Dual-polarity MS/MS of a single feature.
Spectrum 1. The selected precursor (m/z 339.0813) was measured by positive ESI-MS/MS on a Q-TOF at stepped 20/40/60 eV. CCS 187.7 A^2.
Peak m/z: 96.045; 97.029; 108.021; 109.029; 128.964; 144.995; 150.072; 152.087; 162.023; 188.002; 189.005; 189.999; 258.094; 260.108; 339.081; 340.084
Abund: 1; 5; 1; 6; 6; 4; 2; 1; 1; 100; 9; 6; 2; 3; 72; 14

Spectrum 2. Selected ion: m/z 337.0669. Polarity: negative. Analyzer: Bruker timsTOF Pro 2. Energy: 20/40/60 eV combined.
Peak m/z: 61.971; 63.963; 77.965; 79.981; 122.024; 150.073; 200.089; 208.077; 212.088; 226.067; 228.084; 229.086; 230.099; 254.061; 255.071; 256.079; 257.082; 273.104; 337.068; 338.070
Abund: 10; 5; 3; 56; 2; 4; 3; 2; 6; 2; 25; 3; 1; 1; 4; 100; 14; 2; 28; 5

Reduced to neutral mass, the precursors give 338.0740 from 339.0813 as [M+H]+, 338.0742 from 337.0669 as [M-H]-.
1. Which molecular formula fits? C15H15FN2O4S
2. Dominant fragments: from the [M-H]- precursor, 256.079 C15H11FNO2-; 228.084 C14H11FNO-; 212.088 C14H11FN-; 79.981 H2NO2S-; 61.971 NOS-
3. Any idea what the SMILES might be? Cc1oc(S(N)(=O)=O)cc1C(=O)Nc1ccc(C2CC2)c(F)c1
